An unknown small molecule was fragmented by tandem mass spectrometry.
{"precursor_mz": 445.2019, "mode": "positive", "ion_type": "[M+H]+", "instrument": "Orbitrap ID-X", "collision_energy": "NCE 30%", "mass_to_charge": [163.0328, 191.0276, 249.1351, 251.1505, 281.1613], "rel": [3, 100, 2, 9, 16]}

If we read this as [M+H]+, the neutral should be 445.2019 - 1.0073 = 444.1946 Da.
87 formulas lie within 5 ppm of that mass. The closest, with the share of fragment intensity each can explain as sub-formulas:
C21H28N6O3S +0.6 ppm, 100%
C20H30ClFN4O4 +1.5 ppm, 100%
C19H30FN4O5P +1.9 ppm, 98%
C18H29FN6O4S -2.0 ppm, 100%
Result: C21H28N6O3S (+0.6 ppm, RDBE 11). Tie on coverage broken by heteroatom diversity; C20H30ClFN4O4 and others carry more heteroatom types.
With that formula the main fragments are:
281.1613 C13H21N4O3+, loss of C8H8N2S
251.1505 C12H19N4O2+, loss of C9H10N2OS
191.0276 C9H7N2OS+, loss of C12H22N4O2
Output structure CCn1c(C2CCN(C(=O)c3sc(-n4cccc4)nc3C)CC2)nn(CCOC)c1=O, formula C21H28N6O3S.
